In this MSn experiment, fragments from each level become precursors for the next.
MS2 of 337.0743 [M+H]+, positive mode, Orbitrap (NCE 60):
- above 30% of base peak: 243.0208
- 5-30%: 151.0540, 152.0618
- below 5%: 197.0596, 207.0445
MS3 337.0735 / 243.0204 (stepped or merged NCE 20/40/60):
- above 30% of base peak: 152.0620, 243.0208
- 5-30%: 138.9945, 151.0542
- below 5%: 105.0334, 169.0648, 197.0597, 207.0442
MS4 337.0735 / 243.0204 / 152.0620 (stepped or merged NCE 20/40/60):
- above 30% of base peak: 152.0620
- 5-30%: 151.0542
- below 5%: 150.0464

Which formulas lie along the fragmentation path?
C19H14ClN2O2+, minus C5H6N2 gives C14H8ClO2+, minus C2ClO2 gives C12H8+
1. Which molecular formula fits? C19H13ClN2O2
2. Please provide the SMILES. O=C(Nc1ccncc1)c1ccccc1C(=O)c1ccc(Cl)cc1
